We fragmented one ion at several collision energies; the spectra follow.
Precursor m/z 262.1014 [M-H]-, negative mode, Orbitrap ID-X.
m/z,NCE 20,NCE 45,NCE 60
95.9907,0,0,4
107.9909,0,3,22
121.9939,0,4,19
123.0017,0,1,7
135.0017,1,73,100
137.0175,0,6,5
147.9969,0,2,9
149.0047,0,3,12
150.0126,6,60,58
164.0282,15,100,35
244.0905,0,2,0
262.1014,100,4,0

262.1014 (C13H16N3OS-) is most intense at low collision energy but is overtaken by 135.0017 (C6H3N2S-) at high collision energy.
For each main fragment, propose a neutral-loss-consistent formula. 164.0282 C7H6N3S-; 150.0126 C6H4N3S-; 149.0047 C6H3N3S-; 135.0017 C6H3N2S-
Predicted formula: C13H17N3OS
Annotated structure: OC1(CNc2ncnc3sccc23)CCCCC1
